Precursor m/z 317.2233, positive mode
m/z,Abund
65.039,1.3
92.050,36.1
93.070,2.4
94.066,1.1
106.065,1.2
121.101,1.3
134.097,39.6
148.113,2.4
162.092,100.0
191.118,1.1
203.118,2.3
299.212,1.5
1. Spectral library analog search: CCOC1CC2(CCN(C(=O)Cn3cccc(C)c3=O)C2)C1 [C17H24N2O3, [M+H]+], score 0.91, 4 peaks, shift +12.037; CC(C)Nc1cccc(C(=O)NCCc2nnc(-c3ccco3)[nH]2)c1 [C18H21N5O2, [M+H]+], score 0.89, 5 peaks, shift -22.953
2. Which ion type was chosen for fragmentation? [M+H]+
3. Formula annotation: C19H28N2O2
4. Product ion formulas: 162.092 C10H12NO+; 134.097 C9H12N+; 92.050 C6H6N+
5. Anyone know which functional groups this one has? amide, alcohol, aniline nitrogen, benzene ring, piperidine
6. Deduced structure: CC(C)Nc1cccc(C(=O)N2CCC3(O)CCCCC3C2)c1
7. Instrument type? Bruker timsTOF Pro 2
8. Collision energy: 40 eV
9. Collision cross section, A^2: 181.6
